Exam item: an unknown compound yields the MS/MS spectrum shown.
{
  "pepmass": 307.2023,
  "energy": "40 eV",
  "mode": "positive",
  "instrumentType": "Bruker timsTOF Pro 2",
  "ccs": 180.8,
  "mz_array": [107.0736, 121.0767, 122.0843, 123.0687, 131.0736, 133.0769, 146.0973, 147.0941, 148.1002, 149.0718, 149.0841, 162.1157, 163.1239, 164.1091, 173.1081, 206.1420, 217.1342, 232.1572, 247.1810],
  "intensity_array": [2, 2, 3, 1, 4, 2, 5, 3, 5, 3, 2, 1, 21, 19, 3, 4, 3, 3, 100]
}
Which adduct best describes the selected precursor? [M+H]+. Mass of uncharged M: 306.1943. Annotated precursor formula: C17H27N2O3+. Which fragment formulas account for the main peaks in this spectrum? 247.1810 C15H23N2O+, 164.1091 C10H14NO+, 163.1239 C10H15N2+. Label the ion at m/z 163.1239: C10H15N2+. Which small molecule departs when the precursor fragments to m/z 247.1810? C2H4O2. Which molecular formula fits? C17H26N2O3. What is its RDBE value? 6. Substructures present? ester; amide; methoxy; aniline nitrogen; benzene ring. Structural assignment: CCC(Nc1ccc(C)c(NC(=O)C(C)(C)C)c1)C(=O)OC.
